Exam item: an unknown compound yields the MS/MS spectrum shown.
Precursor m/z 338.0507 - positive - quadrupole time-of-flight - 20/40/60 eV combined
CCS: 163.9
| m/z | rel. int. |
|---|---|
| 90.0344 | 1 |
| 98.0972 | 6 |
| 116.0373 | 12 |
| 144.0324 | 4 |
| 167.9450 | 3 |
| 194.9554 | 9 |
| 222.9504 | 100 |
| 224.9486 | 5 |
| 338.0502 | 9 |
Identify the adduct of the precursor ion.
[M+H]+
Molecular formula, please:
C14H16BrN3O2
Which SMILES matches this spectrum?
CC1(CO)CCCN1C(=O)c1cnn2cccc(Br)c12
